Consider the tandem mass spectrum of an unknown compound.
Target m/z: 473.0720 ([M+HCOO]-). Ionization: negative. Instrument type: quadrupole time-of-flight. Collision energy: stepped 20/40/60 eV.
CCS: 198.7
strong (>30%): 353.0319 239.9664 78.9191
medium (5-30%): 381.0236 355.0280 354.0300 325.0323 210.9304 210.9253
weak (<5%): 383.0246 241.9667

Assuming [M+HCOO]-, subtracting the adduct gives 473.0720 - 44.9982 = 428.0738 Da for the neutral.
The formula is C21H21BrN2O3 (+0.6 ppm, RDBE 12).
Main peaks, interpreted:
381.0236 C19H14BrN2O2-, loss of C3H8O3
353.0319 C18H14BrN2O-, loss of C4H8O4
325.0323 C17H14BrN2-, loss of C5H8O5
239.9664 C9H7BrNO2-, loss of C13H15NO3
78.9191 Br-, loss of C22H22N2O5; bromide
Taken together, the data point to 2-(2-bromo-4-cyano-6-ethoxyphenoxy)-N-[(1-phenylcyclopropyl)methyl]acetamide (C21H21BrN2O3; c1(OCC(=O)NCC2(c3ccccc3)CC2)c(Br)cc(C#N)cc1OCC).
